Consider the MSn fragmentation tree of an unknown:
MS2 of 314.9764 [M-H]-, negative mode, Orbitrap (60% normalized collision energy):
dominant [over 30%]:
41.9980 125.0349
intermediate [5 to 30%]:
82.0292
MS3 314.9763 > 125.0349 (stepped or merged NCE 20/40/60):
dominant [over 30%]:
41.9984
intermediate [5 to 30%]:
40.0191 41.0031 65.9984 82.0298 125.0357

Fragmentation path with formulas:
C12H9Cl2N2O2S- -(C7H4Cl2S)-> C5H5N2O2-
1. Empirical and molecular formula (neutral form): C12H10Cl2N2O2S
2. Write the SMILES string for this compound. O=c1cc(CSCc2c(Cl)cccc2Cl)[nH]c(=O)[nH]1
